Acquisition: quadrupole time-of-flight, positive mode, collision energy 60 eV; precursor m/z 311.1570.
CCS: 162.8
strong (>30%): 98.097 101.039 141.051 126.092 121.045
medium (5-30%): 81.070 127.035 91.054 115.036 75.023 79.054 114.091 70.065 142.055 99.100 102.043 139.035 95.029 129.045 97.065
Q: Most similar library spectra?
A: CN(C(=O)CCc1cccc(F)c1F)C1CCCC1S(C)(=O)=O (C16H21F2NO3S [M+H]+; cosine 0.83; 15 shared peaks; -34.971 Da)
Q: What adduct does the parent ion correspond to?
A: [M+H]+
Q: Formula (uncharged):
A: C16H20F2N2O2
Q: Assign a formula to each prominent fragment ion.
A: 141.051 C8H7F2+; 126.092 C7H12NO+; 121.045 C8H6F+; 101.039 C8H5+; 98.097 C6H12N+
Q: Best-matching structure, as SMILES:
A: CC1CCC(C(N)=O)CN1C(=O)CCc1cccc(F)c1F
